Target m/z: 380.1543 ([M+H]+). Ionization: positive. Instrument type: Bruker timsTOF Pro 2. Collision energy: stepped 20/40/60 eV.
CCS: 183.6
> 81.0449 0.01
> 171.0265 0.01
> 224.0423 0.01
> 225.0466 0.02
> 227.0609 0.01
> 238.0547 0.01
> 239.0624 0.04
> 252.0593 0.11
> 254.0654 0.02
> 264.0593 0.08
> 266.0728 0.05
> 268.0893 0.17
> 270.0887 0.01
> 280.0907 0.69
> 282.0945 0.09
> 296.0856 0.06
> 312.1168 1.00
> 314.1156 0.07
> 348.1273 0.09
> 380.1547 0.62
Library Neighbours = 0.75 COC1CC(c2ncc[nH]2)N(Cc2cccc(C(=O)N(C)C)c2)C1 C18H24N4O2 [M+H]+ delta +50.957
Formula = C20H21N5OS
Smiles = COCc1nc(N(C)CCn2cccn2)c2c(-c3ccccc3)csc2n1
